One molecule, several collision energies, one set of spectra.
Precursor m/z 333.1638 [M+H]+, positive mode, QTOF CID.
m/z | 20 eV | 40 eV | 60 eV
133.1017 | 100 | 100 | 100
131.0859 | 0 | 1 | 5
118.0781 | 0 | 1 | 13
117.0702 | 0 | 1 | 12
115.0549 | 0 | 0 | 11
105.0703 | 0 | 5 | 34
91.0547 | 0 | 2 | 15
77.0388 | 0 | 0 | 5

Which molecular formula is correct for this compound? C18H24N2O2S. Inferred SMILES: Cc1cc(C)c(CNCCc2ccc(S(N)(=O)=O)cc2)c(C)c1.
